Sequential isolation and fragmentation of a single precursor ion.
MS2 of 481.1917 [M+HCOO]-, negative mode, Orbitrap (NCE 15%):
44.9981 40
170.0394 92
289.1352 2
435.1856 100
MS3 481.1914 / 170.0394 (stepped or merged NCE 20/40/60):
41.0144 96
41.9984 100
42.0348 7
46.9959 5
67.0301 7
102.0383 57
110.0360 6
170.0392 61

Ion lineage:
C25H29N4O4S-, minus C19H21NO3 gives C6H8N3OS-
formula	C24H28N4O2S
smiles	CC(C)c1ccc(C(=O)NC(Cc2ccccc2)c2nnc(N3CCSCC3)o2)cc1
